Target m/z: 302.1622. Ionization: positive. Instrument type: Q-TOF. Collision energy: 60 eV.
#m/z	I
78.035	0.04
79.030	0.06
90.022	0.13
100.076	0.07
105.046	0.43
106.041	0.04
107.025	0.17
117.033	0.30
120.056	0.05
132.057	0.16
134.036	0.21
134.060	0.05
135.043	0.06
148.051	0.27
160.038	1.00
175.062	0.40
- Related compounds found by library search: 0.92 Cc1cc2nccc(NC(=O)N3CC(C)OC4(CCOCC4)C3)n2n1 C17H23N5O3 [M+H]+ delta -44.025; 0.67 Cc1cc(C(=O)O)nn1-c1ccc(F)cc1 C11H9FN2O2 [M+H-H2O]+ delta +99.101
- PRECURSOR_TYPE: [M+H]+
- Formulas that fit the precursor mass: C15H19N5O2 (+3.5 ppm), C9H21F2N5O4 (-4.1 ppm), C15H27NOS2 (+5.0 ppm), C14H23NO6 (+7.9 ppm), C20H19N3 (-9.9 ppm); 22 CHNOPSFCl formulas within 10 ppm
- Determine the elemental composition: C15H19N5O2
- Which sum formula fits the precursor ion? C15H20N5O2+
- What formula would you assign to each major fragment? 175.062 C8H7N4O+, 135.043 C8H7O2+, 132.057 C7H6N3+, 120.056 C6H6N3+, 105.046 C6H5N2+, 100.076 C5H10NO+, 90.022 C5H2N2+, 79.030 C4H3N2+
- Key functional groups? urea, pyrazole, pyrimidine
- Connectivity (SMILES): Cc1cc2nccc(NC(=O)N3CCOCC4(CC4)C3)n2n1
